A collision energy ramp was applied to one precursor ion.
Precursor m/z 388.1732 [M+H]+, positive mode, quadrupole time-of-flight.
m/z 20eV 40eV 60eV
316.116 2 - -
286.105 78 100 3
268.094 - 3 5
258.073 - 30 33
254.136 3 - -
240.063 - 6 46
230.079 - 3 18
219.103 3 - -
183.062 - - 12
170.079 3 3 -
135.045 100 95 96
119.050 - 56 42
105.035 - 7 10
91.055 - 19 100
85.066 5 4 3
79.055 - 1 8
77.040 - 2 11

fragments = 286.105 C17H14F2NO+; 258.073 C15H10F2NO+; 240.063 C15H8F2N+; 230.079 C14H10F2N+
formula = C22H23F2NO3
smiles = O=C(c1ccccc1COC1CCOCC1)N1CCCc2cc(F)c(F)cc21
